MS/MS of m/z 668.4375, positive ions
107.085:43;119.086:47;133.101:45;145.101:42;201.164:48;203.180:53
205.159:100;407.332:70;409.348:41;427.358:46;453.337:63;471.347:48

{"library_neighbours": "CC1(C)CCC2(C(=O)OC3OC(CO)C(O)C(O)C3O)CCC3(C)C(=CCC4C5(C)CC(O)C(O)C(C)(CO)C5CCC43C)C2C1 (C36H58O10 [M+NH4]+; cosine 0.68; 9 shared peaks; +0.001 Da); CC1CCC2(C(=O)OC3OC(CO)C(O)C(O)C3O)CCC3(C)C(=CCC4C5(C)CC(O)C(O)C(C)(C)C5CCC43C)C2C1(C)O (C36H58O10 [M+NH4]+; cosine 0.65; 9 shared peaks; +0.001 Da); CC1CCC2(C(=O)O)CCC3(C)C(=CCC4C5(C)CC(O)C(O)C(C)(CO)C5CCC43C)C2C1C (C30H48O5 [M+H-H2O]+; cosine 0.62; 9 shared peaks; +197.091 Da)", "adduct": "[M+NH4]+", "formula": "C36H58O10", "fragments": "453.337 C30H45O3+; 407.332 C29H43O+; 205.159 C14H21O+; 203.180 C15H23+; 201.164 C15H21+", "rdbe": "8", "smiles": "CC1(C)CCC2(C(=O)OC3OC(CO)C(O)C(O)C3O)CCC3(C)C(=CCC4C5(C)CC(O)C(O)C(C)(C)C5CCC43C)C2C1O", "name": "Arjunetin", "instrument": "Orbitrap ID-X, MSn scans merged into one pseudo-MS2", "collision_energy": "merged NCE 15/20/40/60"}
